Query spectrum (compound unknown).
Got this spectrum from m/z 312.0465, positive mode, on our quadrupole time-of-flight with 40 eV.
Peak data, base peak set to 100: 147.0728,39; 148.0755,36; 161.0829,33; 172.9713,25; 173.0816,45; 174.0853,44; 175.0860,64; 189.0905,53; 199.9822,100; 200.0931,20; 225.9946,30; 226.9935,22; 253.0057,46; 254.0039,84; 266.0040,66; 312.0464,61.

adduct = [M+H]+
formula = C11H14BrN5O
smiles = COCCn1cc(Nc2ncnc(C)c2Br)cn1
